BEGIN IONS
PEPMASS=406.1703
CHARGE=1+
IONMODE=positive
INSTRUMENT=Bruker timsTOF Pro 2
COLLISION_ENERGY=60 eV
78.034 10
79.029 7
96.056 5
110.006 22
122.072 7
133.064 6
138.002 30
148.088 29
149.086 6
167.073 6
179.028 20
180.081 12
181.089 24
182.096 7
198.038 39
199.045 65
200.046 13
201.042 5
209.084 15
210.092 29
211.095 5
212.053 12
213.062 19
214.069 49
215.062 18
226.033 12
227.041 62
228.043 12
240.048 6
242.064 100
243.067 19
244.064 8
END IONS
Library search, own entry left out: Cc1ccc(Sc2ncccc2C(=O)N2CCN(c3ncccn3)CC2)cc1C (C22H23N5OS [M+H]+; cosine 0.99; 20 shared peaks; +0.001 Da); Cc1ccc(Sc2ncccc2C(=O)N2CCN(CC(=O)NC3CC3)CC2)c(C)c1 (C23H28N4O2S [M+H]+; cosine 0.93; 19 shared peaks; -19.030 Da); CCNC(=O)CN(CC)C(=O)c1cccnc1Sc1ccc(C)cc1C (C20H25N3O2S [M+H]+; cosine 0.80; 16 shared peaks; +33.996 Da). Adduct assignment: [M+H]+. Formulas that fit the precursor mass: C22H23N5OS (+1.7 ppm), C14H27F4N5S2 (-3.4 ppm), C16H31ClF2NO4P (-4.2 ppm); 117 CHNOPSFCl formulas within 10 ppm. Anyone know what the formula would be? C22H23N5OS. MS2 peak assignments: 242.064 C14H12NOS+; 214.069 C13H12NS+; 199.045 C12H9NS+. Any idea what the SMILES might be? O=C(c1cccnc1Sc1cc(C)ccc1C)N1CCN(c2ncccn2)CC1.
